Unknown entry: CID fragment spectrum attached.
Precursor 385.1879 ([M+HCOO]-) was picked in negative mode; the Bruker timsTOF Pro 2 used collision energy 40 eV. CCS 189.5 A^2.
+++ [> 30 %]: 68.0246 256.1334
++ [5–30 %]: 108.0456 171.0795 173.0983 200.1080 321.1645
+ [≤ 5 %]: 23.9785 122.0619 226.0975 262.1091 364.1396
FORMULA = C19H24N4O2
SMILES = O=C(N1CCC(O)(Cn2ccnn2)C1)C1(Cc2ccccc2)CCC1
